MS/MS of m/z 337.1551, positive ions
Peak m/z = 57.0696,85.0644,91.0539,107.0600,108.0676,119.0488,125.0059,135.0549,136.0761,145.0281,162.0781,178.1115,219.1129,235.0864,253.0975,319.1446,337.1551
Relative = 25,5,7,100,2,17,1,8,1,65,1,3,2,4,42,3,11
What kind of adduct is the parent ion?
[M+H]+
If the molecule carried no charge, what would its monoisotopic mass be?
336.1474
Candidate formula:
C20H20N2O3
Identify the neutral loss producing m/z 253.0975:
C5H8O
Resolved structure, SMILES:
CC(C)CC(=O)Nc1ccc(NC(=O)c2cc3ccccc3o2)cc1
Instrument:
Orbitrap ID-X
Collision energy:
NCE 45%
